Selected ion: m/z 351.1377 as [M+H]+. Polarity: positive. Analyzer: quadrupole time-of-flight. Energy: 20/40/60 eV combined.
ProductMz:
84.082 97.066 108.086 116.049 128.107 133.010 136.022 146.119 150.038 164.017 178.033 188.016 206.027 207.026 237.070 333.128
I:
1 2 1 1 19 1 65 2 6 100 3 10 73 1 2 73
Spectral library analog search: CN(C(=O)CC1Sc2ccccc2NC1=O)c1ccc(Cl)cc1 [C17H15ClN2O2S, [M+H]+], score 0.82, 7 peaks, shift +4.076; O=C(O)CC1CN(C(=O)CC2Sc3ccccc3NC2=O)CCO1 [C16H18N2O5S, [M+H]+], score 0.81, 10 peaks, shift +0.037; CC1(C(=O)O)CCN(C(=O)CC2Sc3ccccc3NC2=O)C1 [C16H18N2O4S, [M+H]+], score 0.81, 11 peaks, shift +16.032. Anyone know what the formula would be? C17H22N2O4S. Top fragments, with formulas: 333.128 C17H21N2O3S+, 206.027 C10H8NO2S+, 164.017 C8H6NOS+. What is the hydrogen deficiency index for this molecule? 8. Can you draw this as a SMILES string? C(=O)(CC1Sc2ccccc2NC1=O)N(C)CC1(O)CCOCC1. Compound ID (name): N-[(4-hydroxyoxan-4-yl)methyl]-N-methyl-2-(3-oxo-3,4-dihydro-2H-1,4-benzothiazin-2-yl)acetamide.
